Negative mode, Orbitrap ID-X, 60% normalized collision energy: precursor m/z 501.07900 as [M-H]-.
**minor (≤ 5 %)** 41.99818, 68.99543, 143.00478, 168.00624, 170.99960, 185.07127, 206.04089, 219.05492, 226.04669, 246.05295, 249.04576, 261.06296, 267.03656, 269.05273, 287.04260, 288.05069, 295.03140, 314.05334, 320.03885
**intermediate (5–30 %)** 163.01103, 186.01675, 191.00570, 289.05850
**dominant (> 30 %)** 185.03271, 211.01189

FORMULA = C24H12F6N4O2
SMILES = N#Cc1ccc(NC(=O)c2cccc(C(=O)Nc3ccc(C#N)c(C(F)(F)F)c3)c2)cc1C(F)(F)F
NAME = DJ-V-159
